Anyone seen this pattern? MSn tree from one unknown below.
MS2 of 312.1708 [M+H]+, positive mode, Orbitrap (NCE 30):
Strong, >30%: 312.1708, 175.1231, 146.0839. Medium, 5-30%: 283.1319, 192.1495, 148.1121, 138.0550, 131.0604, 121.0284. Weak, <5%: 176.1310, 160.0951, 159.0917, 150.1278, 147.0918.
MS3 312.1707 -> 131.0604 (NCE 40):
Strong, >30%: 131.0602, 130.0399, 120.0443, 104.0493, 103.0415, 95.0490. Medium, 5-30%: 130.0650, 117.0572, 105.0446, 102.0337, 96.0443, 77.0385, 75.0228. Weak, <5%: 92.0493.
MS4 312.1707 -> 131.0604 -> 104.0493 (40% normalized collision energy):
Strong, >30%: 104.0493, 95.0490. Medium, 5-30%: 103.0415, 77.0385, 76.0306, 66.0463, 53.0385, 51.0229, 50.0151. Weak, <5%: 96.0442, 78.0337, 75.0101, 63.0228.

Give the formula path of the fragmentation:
C18H22N3O2+ -(C10H15NO2)-> C8H7N2+ -(CHN)-> C7H6N+
formula: C18H21N3O2
smiles: CCN(CC)c1ccc(C=NNC(=O)c2ccc(O)cc2)cc1
